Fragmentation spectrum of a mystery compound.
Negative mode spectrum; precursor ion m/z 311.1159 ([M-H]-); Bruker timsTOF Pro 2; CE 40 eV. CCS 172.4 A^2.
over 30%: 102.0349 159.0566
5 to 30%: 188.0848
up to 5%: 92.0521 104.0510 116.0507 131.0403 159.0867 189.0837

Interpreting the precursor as [M-H]- gives M = 311.1159 + 1.0073, i.e. 312.1232 Da.
At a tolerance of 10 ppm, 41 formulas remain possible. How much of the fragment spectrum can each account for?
C13H17FN4O4 -0.7 ppm, 99%
C9H16N10OS +0.8 ppm, 100%
C16H16N4O3 +3.0 ppm, 98%
C13H20N4O3S -7.8 ppm, 100%
C9H13FN10O2 +7.9 ppm, 100%
Parsimony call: C16H16N4O3 (+3.0 ppm, RDBE 11) beats C9H16N10OS, which covers the fragments equally but needs more heteroatom kinds.
Can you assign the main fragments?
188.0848 C10H10N3O-, loss of C6H5NO2
159.0566 C9H7N2O-, loss of C7H8N2O2
For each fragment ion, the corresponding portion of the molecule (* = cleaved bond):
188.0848 *NCc1nc2ccccc2c(=O)n1C
159.0566 *c1nc2ccccc2c(=O)n1C
Top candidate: 3-[(furan-2-yl)methyl]-1-[(3-methyl-4-oxo-3,4-dihydroquinazolin-2-yl)methyl]urea, C16H16N4O3, SMILES Cn1c(CNC(=O)NCc2ccco2)nc2ccccc2c1=O
